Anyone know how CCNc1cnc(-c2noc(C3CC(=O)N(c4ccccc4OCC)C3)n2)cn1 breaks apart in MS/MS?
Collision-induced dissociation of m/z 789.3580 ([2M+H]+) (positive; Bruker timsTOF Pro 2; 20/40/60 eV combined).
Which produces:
major (30-100%): 164.0938, 395.1831. moderate (5-30%): 150.0920, 232.0977. minor (0-5%): 148.0763, 176.0713, 204.0665, 204.1030.
Collision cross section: 268.4
